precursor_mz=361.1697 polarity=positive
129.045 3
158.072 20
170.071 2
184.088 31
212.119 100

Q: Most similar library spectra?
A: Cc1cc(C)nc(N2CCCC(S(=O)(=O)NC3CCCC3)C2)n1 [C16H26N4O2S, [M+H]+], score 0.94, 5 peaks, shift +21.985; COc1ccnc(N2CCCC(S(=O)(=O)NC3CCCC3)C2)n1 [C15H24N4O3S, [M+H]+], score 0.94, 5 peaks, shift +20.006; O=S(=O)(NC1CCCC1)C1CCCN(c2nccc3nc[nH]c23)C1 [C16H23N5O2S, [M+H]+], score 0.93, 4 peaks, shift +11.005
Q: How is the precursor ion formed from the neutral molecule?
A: [M+H]+
Q: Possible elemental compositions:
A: C18H24N4O2S (+1.2 ppm), C23H21FN2O (-3.8 ppm), C11H21FN10OS (+5.5 ppm), C15H25ClF4N2O (+9.1 ppm); 74 CHNOPSFCl formulas within 10 ppm
Q: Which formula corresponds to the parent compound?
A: C18H24N4O2S
Q: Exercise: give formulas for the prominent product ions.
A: 212.119 C13H14N3+, 184.088 C11H10N3+, 158.072 C9H8N3+
Q: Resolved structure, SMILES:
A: C1(S(=O)(=O)NC2CCCC2)CCCN(c2cnc3ccccc3n2)C1
Q: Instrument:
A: Bruker timsTOF Pro 2
Q: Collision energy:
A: 40 eV
Q: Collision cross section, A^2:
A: 183.3
